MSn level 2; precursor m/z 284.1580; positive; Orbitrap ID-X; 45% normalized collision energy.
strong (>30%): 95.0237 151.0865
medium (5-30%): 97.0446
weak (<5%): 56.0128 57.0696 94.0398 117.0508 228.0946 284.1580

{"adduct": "[M+H]+", "formula": "C14H19F2N3O", "diagnostic_ions": "57.0696 = butyl cation", "smiles": "CC(C)Cn1cc(C(=O)N2CC3(C2)CC(F)(F)C3)cn1"}
